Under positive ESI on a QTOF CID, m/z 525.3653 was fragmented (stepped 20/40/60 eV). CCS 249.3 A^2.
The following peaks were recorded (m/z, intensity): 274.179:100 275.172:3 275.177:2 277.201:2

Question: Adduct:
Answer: [2M+Na]+
Question: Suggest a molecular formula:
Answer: C15H25NO2
